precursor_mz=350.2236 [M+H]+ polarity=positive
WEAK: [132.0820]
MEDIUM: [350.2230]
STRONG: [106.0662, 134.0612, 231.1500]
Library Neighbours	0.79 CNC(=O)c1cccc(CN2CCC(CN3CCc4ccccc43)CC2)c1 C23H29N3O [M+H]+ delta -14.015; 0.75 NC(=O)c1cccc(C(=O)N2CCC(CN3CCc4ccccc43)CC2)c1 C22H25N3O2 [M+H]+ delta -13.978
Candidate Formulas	C9H26F3N9O2 (+0.5 ppm), C19H28FN3O2 (-0.7 ppm), C22H27N3O (+2.6 ppm), C15H32N3O4P (+9.4 ppm); 19 CHNOPSFCl formulas within 10 ppm
Formula	C22H27N3O
Name	4-({4-[(2,3-dihydro-1H-indol-1-yl)methyl]piperidin-1-yl}methyl)benzamide
Smiles	NC(=O)c1ccc(CN2CCC(CN3CCc4ccccc43)CC2)cc1
Instrument	Bruker timsTOF Pro 2
Collision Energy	stepped 20/40/60 eV
Ccs	179.7
